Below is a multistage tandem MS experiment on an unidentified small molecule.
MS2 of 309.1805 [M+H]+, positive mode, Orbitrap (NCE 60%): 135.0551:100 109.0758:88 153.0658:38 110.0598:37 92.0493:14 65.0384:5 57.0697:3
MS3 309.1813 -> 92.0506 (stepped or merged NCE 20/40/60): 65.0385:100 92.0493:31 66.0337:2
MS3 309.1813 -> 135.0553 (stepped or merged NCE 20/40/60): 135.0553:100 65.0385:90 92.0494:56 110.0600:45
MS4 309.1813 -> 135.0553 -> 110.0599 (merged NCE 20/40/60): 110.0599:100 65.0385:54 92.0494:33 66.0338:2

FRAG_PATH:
C16H25N2O4+ -(C9H18O3)-> C7H7N2O+
Suggest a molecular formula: C16H24N2O4. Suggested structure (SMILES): Cc1cccc(N(C(=O)OC(C)(C)C)C(=O)OC(C)(C)C)n1.
